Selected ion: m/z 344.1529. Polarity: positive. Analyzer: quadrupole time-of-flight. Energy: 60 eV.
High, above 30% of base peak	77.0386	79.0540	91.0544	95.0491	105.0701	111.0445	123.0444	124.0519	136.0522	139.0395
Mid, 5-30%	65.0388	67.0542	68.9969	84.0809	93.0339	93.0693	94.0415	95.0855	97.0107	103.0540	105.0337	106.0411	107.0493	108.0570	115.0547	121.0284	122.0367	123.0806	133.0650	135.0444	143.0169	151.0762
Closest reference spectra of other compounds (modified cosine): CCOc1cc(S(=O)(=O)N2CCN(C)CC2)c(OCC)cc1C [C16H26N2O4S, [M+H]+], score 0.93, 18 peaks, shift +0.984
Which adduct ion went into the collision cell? [M+H]+
Formula: C16H25NO5S
What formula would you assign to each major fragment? 151.0762 C9H11O2+, 133.0650 C9H9O+, 105.0701 C8H9+, 77.0386 C6H5+, 67.0542 C5H7+
Name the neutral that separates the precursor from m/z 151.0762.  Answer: C7H15NO3S
Which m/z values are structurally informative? 77.0386 = phenyl
Rings/DBs: 5
What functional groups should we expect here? sulfonamide, benzene ring
Enter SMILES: CCOc1cc(S(=O)(=O)NCC2CCCO2)c(OCC)cc1C
